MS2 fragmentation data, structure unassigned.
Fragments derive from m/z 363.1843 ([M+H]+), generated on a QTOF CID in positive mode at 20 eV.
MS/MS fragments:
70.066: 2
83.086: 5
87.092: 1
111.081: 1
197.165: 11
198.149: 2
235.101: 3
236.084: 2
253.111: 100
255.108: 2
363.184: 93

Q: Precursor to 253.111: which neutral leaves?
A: C7H10O
Q: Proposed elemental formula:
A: C20H27ClN2O2
Q: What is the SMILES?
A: O=C(CCc1ccccc1Cl)NC1CCN(C(=O)C2CCCCC2)C1
